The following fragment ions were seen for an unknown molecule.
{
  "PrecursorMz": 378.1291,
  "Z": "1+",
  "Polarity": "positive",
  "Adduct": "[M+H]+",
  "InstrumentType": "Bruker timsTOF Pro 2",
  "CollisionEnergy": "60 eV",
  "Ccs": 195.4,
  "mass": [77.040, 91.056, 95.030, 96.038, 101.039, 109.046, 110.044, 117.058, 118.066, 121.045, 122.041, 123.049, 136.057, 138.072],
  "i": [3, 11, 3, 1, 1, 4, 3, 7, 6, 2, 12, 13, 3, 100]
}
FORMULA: C18H20FN3O3S
SMILES: CC1Cc2cc(S(N)(=O)=O)ccc2N1C(=O)CN(C)c1ccccc1F
